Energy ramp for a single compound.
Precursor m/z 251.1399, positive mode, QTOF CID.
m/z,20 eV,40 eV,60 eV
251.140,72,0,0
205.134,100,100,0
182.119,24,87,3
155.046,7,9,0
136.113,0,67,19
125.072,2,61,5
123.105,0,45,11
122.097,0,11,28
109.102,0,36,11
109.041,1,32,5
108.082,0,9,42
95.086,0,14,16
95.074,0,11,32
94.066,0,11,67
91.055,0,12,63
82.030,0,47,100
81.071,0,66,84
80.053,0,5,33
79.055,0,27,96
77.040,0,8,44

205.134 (C12H17N2O+) is most intense at low collision energy but is overtaken by 82.030 (C4H4NO+) at high collision energy.
1. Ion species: [M+H]+
2. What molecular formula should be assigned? C13H18N2O3
3. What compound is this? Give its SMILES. O=C(O)C1CC2CCCCC2N1Cc1ccon1
